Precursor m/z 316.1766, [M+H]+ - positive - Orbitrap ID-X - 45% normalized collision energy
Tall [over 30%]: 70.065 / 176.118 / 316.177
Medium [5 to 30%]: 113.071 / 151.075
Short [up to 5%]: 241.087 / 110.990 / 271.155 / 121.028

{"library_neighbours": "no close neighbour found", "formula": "C16H21N5O2", "precursor_ion": "C16H22N5O2+", "fragments": "176.118 C10H14N3+, 113.071 C5H9N2O+, 70.065 C4H8N+", "smiles": "CC(C)(C)c1cn2nc(C(=O)N3CCCC3C(N)=O)ccc2n1"}
